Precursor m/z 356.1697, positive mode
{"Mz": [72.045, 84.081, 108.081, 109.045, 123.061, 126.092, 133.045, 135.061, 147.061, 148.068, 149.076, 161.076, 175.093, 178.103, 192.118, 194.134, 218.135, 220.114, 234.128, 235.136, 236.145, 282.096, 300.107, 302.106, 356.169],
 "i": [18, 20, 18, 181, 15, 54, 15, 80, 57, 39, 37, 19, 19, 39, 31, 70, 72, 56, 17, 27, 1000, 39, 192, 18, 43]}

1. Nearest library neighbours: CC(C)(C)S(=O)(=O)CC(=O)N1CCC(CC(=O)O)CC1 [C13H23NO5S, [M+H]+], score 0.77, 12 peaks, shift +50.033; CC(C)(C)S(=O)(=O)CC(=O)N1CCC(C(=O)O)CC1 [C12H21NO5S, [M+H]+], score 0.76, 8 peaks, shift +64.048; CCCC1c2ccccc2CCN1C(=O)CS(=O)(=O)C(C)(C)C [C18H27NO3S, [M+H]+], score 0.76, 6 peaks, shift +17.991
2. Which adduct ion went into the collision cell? [M+H]+
3. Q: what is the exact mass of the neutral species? 355.1617
4. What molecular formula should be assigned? C18H26FNO3S
5. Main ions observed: 300.107 C14H19FNO3S+, 236.145 C14H19FNO+, 220.114 C13H15FNO+, 218.135 C14H17FN+, 194.134 C12H17FN+, 147.061 C10H8F+, 135.061 C9H8F+, 109.045 C7H6F+
6. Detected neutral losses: C4H8 (butene) to 300.107
7. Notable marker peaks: 109.045 = fluorobenzyl
8. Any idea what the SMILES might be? c1ccc(F)cc1CC1CCN(C(=O)CS(=O)(=O)C(C)(C)C)CC1
9. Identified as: 1-{4-[(3-fluorophenyl)methyl]piperidin-1-yl}-2-(2-methylpropane-2-sulfonyl)ethan-1-one
10. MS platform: Bruker timsTOF Pro 2
11. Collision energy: 20/40/60 eV combined
12. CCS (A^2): 187.7
